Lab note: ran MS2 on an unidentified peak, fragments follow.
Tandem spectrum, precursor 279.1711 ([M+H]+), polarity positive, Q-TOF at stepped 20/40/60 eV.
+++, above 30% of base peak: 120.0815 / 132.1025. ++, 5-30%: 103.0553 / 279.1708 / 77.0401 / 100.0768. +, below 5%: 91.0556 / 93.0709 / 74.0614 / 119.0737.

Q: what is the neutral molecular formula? C15H22N2O3
Translate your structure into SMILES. COCC1CN(C(=O)C(N)Cc2ccccc2)CCO1
